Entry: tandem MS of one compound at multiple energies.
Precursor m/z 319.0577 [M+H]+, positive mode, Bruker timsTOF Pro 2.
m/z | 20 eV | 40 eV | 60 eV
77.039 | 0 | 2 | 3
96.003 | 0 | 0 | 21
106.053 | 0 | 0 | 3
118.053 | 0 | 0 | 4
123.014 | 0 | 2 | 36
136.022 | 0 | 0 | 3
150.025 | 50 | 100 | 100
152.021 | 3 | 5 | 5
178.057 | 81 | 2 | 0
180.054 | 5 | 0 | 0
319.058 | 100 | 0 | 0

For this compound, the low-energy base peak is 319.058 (C15H15N2O2S2+) and the high-energy base peak is 150.025 (C7H6N2S+).
Fragments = 178.057 C9H10N2S+, 150.025 C7H6N2S+, 123.014 C6H5NS+, 96.003 C5H4S+
Formula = C15H14N2O2S2
Smiles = c1cccc2nc(N(CC)S(=O)(=O)c3ccccc3)sc12
Name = N-(1,3-benzothiazol-2-yl)-N-ethylbenzenesulfonamide
